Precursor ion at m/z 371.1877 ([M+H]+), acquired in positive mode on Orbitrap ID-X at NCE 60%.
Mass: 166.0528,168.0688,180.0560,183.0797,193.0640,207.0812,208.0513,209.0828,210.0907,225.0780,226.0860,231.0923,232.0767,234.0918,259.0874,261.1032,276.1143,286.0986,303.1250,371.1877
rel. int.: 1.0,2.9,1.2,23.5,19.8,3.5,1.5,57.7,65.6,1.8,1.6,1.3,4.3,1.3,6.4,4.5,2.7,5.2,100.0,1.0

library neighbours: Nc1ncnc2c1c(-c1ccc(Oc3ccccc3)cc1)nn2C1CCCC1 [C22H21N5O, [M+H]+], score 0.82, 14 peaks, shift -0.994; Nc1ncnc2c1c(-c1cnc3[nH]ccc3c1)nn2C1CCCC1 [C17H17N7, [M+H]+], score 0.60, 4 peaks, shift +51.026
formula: C23H22N4O
smiles: Nc1ncnc2c1c(-c1ccc(Oc3ccccc3)cc1)cn2C1CCCC1
